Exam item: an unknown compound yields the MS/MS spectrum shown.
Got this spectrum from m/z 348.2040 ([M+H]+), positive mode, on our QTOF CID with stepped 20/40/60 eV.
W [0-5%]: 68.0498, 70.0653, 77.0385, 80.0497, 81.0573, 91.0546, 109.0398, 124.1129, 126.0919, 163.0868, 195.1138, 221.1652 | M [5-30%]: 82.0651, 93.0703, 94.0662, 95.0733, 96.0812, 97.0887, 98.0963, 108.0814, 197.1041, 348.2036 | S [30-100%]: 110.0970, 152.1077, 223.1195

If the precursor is [M+H]+, then M = 348.2040 - 1.0073 = 347.1967 Da.
Of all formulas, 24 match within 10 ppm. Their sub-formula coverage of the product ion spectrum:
C15H30N3O4P -1.9 ppm, 100%
C17H25N5O3 +2.8 ppm, 100%
C12H26ClN9O +5.3 ppm, 100%
Result: C17H25N5O3 (+2.8 ppm, RDBE 8). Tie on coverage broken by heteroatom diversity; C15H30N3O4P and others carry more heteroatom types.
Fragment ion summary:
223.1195 C10H15N4O2+, loss of C7H11NO
197.1041 C8H13N4O2+, loss of C9H13NO
152.1077 C9H14NO+, loss of C8H12N4O2
110.0970 C7H12N+, loss of C10H14N4O3
108.0814 C7H10N+, loss of C10H16N4O3
97.0887 C6H11N+, loss of C11H15N4O3
96.0812 C6H10N+, loss of C11H16N4O3
95.0733 C6H9N+, loss of C11H17N4O3
82.0651 C5H8N+, loss of C12H18N4O3
Rough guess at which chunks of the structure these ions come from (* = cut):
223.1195 *C(C)N1CCC(n2cc(C(=O)OC)nn2)C1
197.1041 *N1CCC(n2cc(C(=O)OC)nn2)C1
152.1077 *C(C)c1ncc(C(C)(C)C)o1
97.0887 *C1CCN(C(*)C)C1
This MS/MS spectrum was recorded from c1nc(C(C)N2CCC(n3cc(C(=O)OC)nn3)C2)oc1C(C)(C)C, which has the formula C17H25N5O3.
Stereo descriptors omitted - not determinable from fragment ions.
